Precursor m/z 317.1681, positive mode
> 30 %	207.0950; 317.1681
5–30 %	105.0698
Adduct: [M+H]+
Candidate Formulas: C18H24N2OS (-0.4 ppm), C15H22F2N2O3 (+3.1 ppm), C9H24N4O8 (+4.5 ppm), C20H25ClO (+4.5 ppm); 17 CHNOPSFCl formulas within 5 ppm
Formula: C18H24N2OS
Precursor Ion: C18H25N2OS+
Fragments: 207.0950 C11H15N2S+, 105.0698 C8H9+
Smiles: S(Cc1ccccc1C)C1=NCCN1C(=O)C1CCCCC1
Instrument: Orbitrap ID-X
Collision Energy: 15% (normalized)
